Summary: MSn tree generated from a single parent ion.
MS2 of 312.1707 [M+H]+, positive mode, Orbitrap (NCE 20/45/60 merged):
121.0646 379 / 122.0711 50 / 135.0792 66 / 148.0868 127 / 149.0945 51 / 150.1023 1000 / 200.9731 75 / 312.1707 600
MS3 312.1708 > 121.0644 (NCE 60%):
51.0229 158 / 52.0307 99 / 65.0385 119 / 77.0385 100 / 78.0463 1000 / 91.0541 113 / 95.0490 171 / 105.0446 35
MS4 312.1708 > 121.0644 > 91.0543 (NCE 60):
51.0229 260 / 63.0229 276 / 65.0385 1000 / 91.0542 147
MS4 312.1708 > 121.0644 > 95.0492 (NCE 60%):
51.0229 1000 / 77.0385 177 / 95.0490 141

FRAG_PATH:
C18H22N3O2+ -(C10H13N3O)-> C8H9O+ -(CH2O)-> C7H7+
C18H22N3O2+ -(C10H13N3O)-> C8H9O+ -(C2H2)-> C6H7O+
Q: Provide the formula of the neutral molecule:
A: C18H21N3O2
Q: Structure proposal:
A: COc1ccc(CCC(=O)N2CCNc3ncc(C)cc32)cc1
